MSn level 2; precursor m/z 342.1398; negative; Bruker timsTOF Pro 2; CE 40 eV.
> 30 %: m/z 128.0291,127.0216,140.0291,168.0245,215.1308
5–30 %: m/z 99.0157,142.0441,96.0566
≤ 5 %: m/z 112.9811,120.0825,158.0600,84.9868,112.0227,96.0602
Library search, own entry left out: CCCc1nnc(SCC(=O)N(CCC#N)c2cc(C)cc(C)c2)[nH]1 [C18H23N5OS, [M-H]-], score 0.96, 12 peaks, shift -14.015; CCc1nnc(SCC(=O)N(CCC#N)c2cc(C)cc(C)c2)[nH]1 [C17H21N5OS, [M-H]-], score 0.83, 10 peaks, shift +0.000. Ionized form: [M-H]-. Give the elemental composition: C17H21N5OS. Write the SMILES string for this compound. c1(N(CCC#N)C(=O)CSc2nnc(CC)[nH]2)ccc(C)c(C)c1. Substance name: N-(2-cyanoethyl)-N-(3,4-dimethylphenyl)-2-[(5-ethyl-4H-1,2,4-triazol-3-yl)sulfanyl]acetamide.
